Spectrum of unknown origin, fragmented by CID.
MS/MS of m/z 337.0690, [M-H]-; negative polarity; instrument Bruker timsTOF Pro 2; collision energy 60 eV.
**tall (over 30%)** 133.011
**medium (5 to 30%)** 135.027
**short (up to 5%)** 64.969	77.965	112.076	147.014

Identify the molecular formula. C15H18N2O3S2. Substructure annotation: amide; sulfonamide; benzene ring; pyrrolidine; thiophene. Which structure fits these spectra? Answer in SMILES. CC(=O)N1CCC(CNS(=O)(=O)c2csc3ccccc23)C1.
